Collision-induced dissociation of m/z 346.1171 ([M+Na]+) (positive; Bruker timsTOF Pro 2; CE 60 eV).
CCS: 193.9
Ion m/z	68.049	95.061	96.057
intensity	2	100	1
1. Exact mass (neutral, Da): 323.1270
2. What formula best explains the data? C18H17N3O3
3. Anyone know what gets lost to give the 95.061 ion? C13H10NNaO3
4. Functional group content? ester, benzene ring, pyrazole
5. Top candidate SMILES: Cn1cc(COC(=O)c2nc(-c3ccccc3)oc2C2CC2)cn1
